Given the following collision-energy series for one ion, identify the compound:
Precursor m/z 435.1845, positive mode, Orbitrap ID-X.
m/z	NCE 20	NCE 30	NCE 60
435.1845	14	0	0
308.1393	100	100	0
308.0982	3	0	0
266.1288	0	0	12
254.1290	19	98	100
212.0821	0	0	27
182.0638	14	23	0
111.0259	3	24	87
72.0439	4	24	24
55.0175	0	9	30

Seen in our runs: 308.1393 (C18H18N3O2+) tops the low-energy scan, 254.1290 (C15H16N3O+) tops the high-energy scan.
{"adduct": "[M+H]+", "fragments": "308.1393 C18H18N3O2+; 266.1288 C16H16N3O+; 254.1290 C15H16N3O+; 212.0821 C12H10N3O+; 182.0638 C9H12NOS+; 111.0259 C6H7S+; 72.0439 C3H6NO+; 55.0175 C3H3O+", "formula": "C24H26N4O2S", "smiles": "n1c(-c2ccc(C(C)C)cc2)cc2c(=O)n(CCC(=O)NCCc3cccs3)ccn12"}
